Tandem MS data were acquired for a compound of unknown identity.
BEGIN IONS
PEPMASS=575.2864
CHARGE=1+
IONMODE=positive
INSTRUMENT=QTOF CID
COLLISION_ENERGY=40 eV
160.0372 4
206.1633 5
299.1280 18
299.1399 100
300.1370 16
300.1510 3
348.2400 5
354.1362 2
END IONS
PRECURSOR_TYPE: [2M+Na]+. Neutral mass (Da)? 276.1474. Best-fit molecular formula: C15H20N2O3. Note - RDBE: 7. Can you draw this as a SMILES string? O=C(O)CN(C(=O)Cc1cccnc1)C1CCCCC1.
